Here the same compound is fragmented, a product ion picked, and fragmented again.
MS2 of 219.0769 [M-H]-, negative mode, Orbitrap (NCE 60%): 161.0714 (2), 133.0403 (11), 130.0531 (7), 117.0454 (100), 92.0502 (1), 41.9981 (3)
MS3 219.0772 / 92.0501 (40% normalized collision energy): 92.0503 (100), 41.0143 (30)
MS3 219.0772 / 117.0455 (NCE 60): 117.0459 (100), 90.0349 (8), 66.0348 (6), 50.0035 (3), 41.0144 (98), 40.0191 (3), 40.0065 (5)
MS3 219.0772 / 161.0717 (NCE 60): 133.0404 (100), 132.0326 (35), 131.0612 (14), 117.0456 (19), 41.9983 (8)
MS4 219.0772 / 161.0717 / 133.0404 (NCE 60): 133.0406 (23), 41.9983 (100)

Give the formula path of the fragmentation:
C11H11N2O3-, minus C4H6O3 gives C7H5N2-
C11H11N2O3-, minus C2H2O2 gives C9H9N2O-, minus C2H4 gives C7H5N2O-
Elemental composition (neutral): C11H12N2O3. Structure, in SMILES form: CCn1c(=O)n(CC(=O)O)c2ccccc21.
